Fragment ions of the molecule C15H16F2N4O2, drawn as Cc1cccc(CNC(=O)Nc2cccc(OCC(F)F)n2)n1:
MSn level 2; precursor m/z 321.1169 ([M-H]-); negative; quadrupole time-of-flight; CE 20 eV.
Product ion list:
278.1118/5 | 173.0536/100 "C7H7F2N2O-" | 153.0461/9 | 134.0399/2 | 133.0409/66 "C7H5N2O-" | 92.0136/4 "C5H2NO-"
Ion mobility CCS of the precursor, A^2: 180.2
